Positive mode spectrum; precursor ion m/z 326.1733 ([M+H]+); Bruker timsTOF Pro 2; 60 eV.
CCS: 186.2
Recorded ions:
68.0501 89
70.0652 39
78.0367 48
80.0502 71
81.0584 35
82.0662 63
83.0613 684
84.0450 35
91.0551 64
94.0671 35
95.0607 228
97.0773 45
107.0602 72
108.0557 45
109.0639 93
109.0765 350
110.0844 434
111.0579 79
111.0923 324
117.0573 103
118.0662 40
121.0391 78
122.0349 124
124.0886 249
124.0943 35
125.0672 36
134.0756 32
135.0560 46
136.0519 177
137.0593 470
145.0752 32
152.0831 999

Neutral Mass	325.1651
Precursor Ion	C16H20N7O+
Fragments	152.0831 C7H10N3O+, 136.0519 C6H6N3O+, 124.0886 C6H10N3+, 121.0391 C6H5N2O+, 111.0923 C6H11N2+, 110.0844 C6H10N2+, 109.0765 C6H9N2+, 95.0607 C5H7N2+
Formula	C16H19N7O
Rdbe	11
Groups	amide; benzene ring; pyrazole
Smiles	Cc1ccccc1-c1nnn(CC(=O)Nc2c(C)nn(C)c2C)n1
